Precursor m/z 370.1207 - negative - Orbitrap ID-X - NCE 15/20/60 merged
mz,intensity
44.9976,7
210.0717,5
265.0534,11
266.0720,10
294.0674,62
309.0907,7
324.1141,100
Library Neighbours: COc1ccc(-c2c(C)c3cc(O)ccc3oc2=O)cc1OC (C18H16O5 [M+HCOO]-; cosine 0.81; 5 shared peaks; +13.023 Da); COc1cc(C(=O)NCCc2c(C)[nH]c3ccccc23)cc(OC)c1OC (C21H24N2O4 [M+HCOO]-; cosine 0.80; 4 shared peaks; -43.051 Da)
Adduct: [M+HCOO]-
Candidate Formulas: C18H16FN3O2 (-0.5 ppm), C11H16FN9S (-2.6 ppm), C15H17F2N3O3 (-4.0 ppm); 24 CHNOPSFCl formulas within 5 ppm
Formula: C18H16FN3O2
Fragments: 324.1141 C18H15FN3O2-
Neutral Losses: CH2O2 (formic acid from the adduct) to 324.1141
Smiles: COc1cc2c(cc1OC)-c1[nH]nc(Nc3cccc(F)c3)c1C2
